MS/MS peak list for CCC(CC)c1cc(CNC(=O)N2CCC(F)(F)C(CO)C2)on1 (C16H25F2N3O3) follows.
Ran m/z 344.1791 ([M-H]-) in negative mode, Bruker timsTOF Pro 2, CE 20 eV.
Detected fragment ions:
Minor (0-5%): m/z 304.1653 / 247.0900
Intermediate (5-30%): m/z 294.1627 / 274.1572 / 130.0677 / 112.0571 / 110.0615
Dominant (30-100%): m/z 344.1797 / 324.1732 / 306.1625 / 193.0984 / 96.0096
Collision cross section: 182.9
